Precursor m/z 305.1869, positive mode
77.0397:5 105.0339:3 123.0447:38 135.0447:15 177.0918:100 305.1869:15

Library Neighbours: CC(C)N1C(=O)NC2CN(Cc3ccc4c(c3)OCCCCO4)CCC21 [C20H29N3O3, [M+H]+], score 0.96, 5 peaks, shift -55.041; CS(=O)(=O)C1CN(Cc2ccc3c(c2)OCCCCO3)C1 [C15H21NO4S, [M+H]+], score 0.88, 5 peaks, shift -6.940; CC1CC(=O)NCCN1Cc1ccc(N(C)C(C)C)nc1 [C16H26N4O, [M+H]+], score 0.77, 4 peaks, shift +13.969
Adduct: [M+H]+
Neutral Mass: 304.1787
Candidate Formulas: C15H29O4P (-2.4 ppm), C17H24N2O3 (+3.1 ppm), C14H25F5O (-9.6 ppm); 16 CHNOPSFCl formulas within 10 ppm
Formula: C17H24N2O3
Fragments: 177.0918 C11H13O2+; 135.0447 C8H7O2+; 123.0447 C7H7O2+; 77.0397 C6H5+
Smiles: CC(=O)NC1CCN(Cc2ccc3c(c2)OCCCCO3)C1
Instrument: Bruker timsTOF Pro 2
Collision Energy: 20/40/60 eV combined
Ccs: 176.2
